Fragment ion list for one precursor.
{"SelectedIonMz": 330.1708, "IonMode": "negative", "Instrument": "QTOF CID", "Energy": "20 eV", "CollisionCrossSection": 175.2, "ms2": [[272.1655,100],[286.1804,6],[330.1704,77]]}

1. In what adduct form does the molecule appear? [M-H]-
2. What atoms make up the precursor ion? C19H24NO4-
3. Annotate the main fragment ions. 286.1804 C18H24NO2-, 272.1655 C17H22NO2-
4. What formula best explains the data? C19H25NO4
5. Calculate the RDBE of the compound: 8
6. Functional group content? carboxylic acid; amide; benzene ring; piperidine
7. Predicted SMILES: C=CCC1N(C(=O)c2cccc(OCC(=O)O)c2)CCCC1(C)C
